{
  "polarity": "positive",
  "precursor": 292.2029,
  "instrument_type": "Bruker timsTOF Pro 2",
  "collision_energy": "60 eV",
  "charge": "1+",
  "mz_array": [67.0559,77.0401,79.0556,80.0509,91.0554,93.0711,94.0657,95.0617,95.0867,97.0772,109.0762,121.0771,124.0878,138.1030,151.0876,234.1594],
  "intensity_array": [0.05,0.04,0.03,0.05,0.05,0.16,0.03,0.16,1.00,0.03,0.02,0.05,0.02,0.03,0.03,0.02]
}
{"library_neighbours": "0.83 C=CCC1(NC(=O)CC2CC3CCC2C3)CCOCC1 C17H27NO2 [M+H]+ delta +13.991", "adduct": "[M+H]+", "neutral_mass": "291.1947", "formula": "C16H25N3O2", "smiles": "COCCn1nc(C)c(NC(=O)C2CC3CCC2C3)c1C", "name": "N-[1-(2-methoxyethyl)-3,5-dimethyl-1H-pyrazol-4-yl]bicyclo[2.2.1]heptane-2-carboxamide"}
